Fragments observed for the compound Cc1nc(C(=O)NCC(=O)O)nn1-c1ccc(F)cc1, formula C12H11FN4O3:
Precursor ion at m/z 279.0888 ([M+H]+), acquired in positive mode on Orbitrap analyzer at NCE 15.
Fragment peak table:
222.0675 [31]
233.0833 [56]
261.0782 [3]
279.0889 [100]
